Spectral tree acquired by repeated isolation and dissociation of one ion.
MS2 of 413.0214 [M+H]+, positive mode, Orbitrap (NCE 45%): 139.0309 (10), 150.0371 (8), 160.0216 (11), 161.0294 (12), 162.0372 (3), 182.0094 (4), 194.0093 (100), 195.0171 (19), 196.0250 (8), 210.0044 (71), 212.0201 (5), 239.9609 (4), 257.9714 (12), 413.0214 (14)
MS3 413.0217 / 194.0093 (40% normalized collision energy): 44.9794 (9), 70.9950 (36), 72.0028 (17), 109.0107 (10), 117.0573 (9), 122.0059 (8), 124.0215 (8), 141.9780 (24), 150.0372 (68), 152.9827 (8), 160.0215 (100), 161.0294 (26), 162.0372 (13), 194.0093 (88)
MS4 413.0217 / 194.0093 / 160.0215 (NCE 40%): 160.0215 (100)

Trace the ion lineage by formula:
C17H18ClN2O2S3+, minus C8H10ClNO2S gives C9H8NS2+, minus H2S gives C9H6NS+
FORMULA: C17H17ClN2O2S3
SMILES: Cc1csc(-c2cc(S(=O)(=O)NCCc3ccc(Cl)cc3)c(C)s2)n1
